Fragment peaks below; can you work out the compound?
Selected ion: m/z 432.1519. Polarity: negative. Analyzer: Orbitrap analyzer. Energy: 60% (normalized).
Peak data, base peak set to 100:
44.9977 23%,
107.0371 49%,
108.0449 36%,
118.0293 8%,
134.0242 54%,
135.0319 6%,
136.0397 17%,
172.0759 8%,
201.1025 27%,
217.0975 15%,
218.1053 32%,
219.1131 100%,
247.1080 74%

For [M+HCOO]- the neutral molecule weighs 432.1519 - 44.9982 = 387.1537.
Mass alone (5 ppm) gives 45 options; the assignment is C18H21N5O5, error -1.5 ppm, RDBE 11.
Formulas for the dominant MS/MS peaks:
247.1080 C13H15N2O3-, loss of C6H7N3O4
219.1131 C12H15N2O2-, loss of C7H7N3O5
218.1053 C10H12N5O-, loss of C9H10O6
201.1025 C12H13N2O-, loss of C7H9N3O6
134.0242 C7H4NO2-, loss of C12H18N4O5
108.0449 C6H6NO-, loss of C13H16N4O6
44.9977 CHO2-, loss of C18H21N5O5
Assign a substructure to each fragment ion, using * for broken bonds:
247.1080 *N1CCC(C(=O)Nc2ccc3c(c2)OCO3)CC1
134.0242 *Nc1ccc2c(c1)OCO2
The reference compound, Cc1noc(CNC(=O)N2CCC(C(=O)Nc3ccc4c(c3)OCO4)CC2)n1, has the formula C18H21N5O5.
